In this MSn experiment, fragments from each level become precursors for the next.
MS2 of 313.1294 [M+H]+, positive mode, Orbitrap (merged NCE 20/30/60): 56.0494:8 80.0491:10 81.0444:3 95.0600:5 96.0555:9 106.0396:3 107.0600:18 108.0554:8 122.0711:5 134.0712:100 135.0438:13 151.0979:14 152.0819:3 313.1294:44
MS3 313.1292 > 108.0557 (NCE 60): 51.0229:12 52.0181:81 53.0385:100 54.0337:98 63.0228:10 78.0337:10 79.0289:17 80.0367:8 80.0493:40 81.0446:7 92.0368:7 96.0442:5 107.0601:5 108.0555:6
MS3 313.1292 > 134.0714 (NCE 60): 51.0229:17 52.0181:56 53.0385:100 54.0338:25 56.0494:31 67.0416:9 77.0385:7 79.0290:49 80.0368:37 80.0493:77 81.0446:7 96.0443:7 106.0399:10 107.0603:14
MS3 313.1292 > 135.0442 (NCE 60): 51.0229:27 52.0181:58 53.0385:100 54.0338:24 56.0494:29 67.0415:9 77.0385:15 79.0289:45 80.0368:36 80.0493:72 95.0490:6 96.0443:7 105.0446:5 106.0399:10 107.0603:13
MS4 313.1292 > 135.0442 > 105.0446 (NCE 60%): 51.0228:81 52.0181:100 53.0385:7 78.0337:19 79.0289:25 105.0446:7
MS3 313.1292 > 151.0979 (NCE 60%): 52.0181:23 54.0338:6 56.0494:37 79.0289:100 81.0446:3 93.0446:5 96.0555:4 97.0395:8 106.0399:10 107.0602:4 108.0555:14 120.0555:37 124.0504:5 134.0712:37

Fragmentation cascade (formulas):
C16H17N4O3+ -(C11H11NO3)-> C5H6N3+
C16H17N4O3+ -(C9H9NO3)-> C7H8N3+
C16H17N4O3+ -(C8H10N4O)-> C8H7O2+
C16H17N4O3+ -(C9H6O3)-> C7H11N4+
Formula	C16H16N4O3
Smiles	O=C(Cc1ccc2c(c1)OCO2)N1CC(Nc2ccncn2)C1
